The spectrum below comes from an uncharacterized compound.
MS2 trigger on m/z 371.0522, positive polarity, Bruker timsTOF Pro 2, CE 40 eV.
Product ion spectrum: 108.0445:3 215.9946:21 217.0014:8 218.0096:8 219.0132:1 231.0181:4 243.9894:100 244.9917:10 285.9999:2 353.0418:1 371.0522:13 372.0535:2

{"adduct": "[M+H]+", "formula": "C18H14N2O3S2", "smiles": "O=C(O)C1C2CN(C(=O)c3ccc(-c4nc5ccccc5s4)s3)CC21"}
